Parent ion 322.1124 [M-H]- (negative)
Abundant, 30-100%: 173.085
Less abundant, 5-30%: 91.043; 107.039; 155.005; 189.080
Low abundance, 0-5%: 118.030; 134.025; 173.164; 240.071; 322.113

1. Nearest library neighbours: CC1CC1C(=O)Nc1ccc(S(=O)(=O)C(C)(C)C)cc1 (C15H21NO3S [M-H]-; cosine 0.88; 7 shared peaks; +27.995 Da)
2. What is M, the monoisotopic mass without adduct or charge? 323.1191
3. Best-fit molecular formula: C16H21NO4S
4. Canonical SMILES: CC1CC1C(=O)Nc1ccc(S(=O)(=O)CC2CCCO2)cc1
5. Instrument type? Bruker timsTOF Pro 2
6. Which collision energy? 40 eV
7. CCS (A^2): 181.7
